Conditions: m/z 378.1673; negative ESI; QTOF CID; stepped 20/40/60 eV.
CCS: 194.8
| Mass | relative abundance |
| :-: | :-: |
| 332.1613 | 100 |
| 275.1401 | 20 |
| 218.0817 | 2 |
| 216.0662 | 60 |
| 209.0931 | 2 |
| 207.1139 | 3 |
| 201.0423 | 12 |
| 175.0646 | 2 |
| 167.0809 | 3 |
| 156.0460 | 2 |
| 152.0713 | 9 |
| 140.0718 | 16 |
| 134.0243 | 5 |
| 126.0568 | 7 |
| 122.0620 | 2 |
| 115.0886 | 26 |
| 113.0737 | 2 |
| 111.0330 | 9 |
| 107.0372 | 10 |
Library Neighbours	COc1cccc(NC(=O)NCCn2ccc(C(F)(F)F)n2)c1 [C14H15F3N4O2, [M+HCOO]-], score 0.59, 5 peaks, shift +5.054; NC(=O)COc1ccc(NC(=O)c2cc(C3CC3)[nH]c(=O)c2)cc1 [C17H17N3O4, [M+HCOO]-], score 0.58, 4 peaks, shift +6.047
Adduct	[M+HCOO]-
Candidate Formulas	C9H25ClFN7O3 (-0.1 ppm), C17H29ClFNS (-0.7 ppm), C17H23N3O4 (+0.7 ppm), C11H24N7O3P (+3.8 ppm); 32 CHNOPSFCl formulas within 10 ppm
Formula	C17H23N3O4
Precursor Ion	C18H24N3O6-
Fragments	332.1613 C17H22N3O4-, 275.1401 C15H19N2O3-, 216.0662 C12H10NO3-, 152.0713 C8H10NO2-, 140.0718 C7H10NO2-, 115.0886 C5H11N2O-, 111.0330 C5H5NO2-, 107.0372 C6H5NO-
Groups	amide; lactam; methoxy; benzene ring
Smiles	CCN(CC(=O)NC)C(=O)C1CC(=O)N(c2ccc(OC)cc2)C1
